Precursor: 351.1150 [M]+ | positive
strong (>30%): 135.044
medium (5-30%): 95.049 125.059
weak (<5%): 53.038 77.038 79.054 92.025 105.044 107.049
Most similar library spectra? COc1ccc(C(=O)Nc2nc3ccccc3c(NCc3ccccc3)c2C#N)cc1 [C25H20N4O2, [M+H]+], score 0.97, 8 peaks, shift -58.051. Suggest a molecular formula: C17H19ClFN3O2. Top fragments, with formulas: 95.049 C6H7O+. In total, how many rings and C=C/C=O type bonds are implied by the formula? 9. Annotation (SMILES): CC(C)N(C(=O)c1cc(F)ccc1Oc1cncnc1Cl)C(C)C. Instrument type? Orbitrap ID-X. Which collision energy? NCE 60.
